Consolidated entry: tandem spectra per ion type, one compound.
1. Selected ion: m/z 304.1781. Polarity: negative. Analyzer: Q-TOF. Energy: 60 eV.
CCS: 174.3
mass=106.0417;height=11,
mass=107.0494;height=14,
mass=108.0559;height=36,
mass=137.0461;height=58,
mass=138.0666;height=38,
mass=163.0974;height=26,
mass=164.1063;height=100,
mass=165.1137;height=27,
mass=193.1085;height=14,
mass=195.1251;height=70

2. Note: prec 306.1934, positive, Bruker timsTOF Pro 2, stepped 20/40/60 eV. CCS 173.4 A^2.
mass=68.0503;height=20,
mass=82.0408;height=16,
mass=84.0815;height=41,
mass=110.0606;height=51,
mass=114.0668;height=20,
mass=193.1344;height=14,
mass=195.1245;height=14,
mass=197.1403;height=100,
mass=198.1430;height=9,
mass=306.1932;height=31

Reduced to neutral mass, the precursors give 305.1854 from 304.1781 as [M-H]-; 305.1861 from 306.1934 as [M+H]+.
- What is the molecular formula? C15H23N5O2
- Assign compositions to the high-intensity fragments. from the [M-H]- precursor, 195.1251 C9H15N4O-, 164.1063 C10H14NO-, 138.0666 C6H8N3O-, 137.0461 C5H5N4O-, 108.0559 C5H6N3-
- What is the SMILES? COCc1n[nH]c(C2CCCCN2Cc2c(C)noc2C)n1
